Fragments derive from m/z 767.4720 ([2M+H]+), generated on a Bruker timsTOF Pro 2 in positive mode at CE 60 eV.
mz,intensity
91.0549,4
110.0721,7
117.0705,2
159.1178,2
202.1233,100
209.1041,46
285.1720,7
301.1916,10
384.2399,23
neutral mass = 383.2321
precursor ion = C42H59N10O4+
fragments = 384.2399 C21H30N5O2+, 301.1916 C18H25N2O2+, 209.1041 C9H13N4O2+, 202.1233 C13H16NO+, 110.0721 C5H8N3+
diagnostic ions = 91.0549 = benzyl/tropylium
formula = C21H29N5O2
rdbe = 10
groups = methoxy; urea; benzene ring; piperidine; pyrrolidine
smiles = c1ccccc1CC1CCN(C(=O)N2CC(OC)CC2c2nncn2C)CC1
